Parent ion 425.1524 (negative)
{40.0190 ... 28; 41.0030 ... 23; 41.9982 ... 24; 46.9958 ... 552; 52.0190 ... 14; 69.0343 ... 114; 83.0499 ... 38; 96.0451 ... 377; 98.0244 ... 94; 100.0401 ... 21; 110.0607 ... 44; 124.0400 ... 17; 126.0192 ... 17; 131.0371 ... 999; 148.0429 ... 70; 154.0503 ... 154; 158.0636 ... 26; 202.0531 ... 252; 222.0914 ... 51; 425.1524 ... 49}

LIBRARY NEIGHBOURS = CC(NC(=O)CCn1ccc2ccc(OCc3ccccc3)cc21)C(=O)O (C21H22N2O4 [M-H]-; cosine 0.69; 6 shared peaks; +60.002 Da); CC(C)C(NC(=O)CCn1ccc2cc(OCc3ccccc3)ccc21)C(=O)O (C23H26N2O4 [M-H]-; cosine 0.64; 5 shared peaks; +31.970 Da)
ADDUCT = [M-H]-
FORMULA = C23H26N2O4S
SMILES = CSCCC(NC(=O)CCn1ccc2ccc(OCc3ccccc3)cc21)C(=O)O
INSTRUMENT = Orbitrap ID-X, MSn scans merged into one pseudo-MS2
COLLISION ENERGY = merged NCE 20/30/40/60
